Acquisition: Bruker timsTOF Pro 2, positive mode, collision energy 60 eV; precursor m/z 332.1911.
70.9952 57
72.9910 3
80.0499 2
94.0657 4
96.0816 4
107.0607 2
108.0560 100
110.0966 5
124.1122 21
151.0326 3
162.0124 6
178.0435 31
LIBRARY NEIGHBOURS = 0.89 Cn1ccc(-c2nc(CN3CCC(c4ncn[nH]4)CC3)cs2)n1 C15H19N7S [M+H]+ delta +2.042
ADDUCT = [M+H]+
FORMULA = C17H25N5S
FRAGMENTS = 178.0435 C8H8N3S+; 162.0124 C7H4N3S+; 124.1122 C8H14N+
GROUPS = tertiary amine, piperidine, pyrrolidine, pyrazole, thiazole
SMILES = CN1CCCC2(CCN(Cc3csc(-c4cnn(C)c4)n3)C2)C1
